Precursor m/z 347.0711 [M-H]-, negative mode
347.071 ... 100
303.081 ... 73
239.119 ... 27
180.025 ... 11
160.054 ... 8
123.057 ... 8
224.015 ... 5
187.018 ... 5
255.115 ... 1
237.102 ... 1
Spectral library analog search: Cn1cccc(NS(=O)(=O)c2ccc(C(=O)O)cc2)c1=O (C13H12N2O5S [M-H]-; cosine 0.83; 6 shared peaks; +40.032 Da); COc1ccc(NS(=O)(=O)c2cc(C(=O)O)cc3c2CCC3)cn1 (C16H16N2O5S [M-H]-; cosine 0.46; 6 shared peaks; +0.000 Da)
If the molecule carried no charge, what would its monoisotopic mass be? 348.0780
Which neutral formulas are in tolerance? C16H16N2O5S (+1.1 ppm), C16H14ClFN4O2 (-1.6 ppm), C10H17N6O4PS (+4.1 ppm), C14H19ClFN2O3P (-6.3 ppm); 116 CHNOPSFCl formulas within 10 ppm
Which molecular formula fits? C16H16N2O5S
Proposed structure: Cn1cccc(NS(=O)(=O)c2cc(C(=O)O)cc3c2CCC3)c1=O
Instrument: Bruker timsTOF Pro 2
Collision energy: 20 eV
CCS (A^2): 171.2
